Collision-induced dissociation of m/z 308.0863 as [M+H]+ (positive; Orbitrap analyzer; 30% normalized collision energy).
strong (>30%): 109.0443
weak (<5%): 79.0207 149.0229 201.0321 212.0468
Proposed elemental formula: C14H14FN3O2S
Formula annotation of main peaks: 109.0443 C7H6F+
Q: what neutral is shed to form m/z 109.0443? C7H9N3O2S
Which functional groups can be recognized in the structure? amide, benzene ring, thiazole, aryl fluoride
Top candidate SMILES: CCNC(=O)c1nc(C(=O)NCc2ccccc2F)cs1
